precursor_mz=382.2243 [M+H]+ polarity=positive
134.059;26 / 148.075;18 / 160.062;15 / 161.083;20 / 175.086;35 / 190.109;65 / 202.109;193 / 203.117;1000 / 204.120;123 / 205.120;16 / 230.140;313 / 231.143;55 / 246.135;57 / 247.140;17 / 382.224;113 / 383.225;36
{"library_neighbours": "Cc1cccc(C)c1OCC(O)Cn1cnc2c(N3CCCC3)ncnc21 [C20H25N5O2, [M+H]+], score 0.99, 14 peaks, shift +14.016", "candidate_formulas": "C21H27N5O2 (+1.4 ppm), C18H31ClF3N3 (+3.1 ppm), C16H28ClN9 (+3.7 ppm), C16H27F4N5O (+4.9 ppm); 35 CHNOPSFCl formulas within 10 ppm", "formula": "C21H27N5O2", "precursor_ion": "C21H28N5O2+", "fragments": "246.135 C12H16N5O+, 230.140 C12H16N5+, 202.109 C10H12N5+, 190.109 C9H12N5+", "groups": "alcohol; benzene ring; pyrrolidine; imidazole; pyrimidine", "smiles": "N1(c2ncnc3c2ncn3CC(O)COc2c(C)ccc(C)c2C)CCCC1", "name": "1-[6-(pyrrolidin-1-yl)-9H-purin-9-yl]-3-(2,3,6-trimethylphenoxy)propan-2-ol", "instrument": "Bruker timsTOF Pro 2", "collision_energy": "40 eV", "ccs": "199.0"}
